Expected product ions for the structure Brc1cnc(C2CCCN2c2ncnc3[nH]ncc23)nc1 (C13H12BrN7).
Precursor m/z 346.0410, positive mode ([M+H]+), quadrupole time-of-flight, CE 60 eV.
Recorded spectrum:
strong (>30%): 131.061 [C8H7N2+] 132.068 [C8H8N2+] 148.062 [C6H6N5+] 195.963 [C7H5BrN2+]
medium (5-30%): 93.045 [C5H5N2+] 117.045 [C7H5N2+] 119.036 [C5H3N4+] 120.044 [C5H4N4+] 121.052 [C5H5N4+] 135.066 147.067 [C7H7N4+] 158.955 [C4H4BrN2+] 160.063 [C7H6N5+] 174.078 [C8H8N5+] 184.971 [C6H6BrN2+] 188.093 [C9H10N5+] 208.971 [C8H6BrN2+] 210.986 [C8H8BrN2+] 225.997 [C8H9BrN3+] 276.984
